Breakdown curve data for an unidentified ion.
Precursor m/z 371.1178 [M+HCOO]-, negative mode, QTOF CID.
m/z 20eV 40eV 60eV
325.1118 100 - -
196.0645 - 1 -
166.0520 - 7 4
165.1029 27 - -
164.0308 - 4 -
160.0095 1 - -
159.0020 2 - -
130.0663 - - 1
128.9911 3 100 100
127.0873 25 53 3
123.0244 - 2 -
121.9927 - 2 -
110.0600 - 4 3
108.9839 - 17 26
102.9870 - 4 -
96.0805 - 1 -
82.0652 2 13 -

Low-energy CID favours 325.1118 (C16H19ClFN2O2-), whereas high-energy CID favours 128.9911 (C6H3ClF-).
fragments: 325.1118 C16H19ClFN2O2-; 165.1029 C9H13N2O-; 128.9911 C6H3ClF-; 127.0873 C6H11N2O-; 108.9839 C6H2Cl-; 82.0652 C5H8N-
formula: C16H20ClFN2O2
smiles: C=CCNC(=O)C(C)NC1CCOC1c1ccc(Cl)c(F)c1
name: 2-{[2-(4-chloro-3-fluorophenyl)oxolan-3-yl]amino}-N-(prop-2-en-1-yl)propanamide
